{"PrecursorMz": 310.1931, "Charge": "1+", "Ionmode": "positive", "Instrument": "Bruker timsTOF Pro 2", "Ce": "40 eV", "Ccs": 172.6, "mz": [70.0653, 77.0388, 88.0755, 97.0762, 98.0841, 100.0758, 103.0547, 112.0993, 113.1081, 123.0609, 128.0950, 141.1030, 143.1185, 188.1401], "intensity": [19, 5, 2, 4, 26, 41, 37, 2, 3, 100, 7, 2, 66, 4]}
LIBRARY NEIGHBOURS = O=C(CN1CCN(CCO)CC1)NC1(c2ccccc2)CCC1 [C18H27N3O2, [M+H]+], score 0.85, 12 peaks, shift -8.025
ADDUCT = [M+H]+
FORMULA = C16H24FN3O2
FRAGMENTS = 143.1185 C7H15N2O+; 128.0950 C6H12N2O+; 123.0609 C8H8F+; 103.0547 C8H7+; 100.0758 C5H10NO+; 98.0841 C5H10N2+; 77.0388 C6H5+; 70.0653 C4H8N+
SMILES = CC(NC(=O)CN1CCN(CCO)CC1)c1ccc(F)cc1
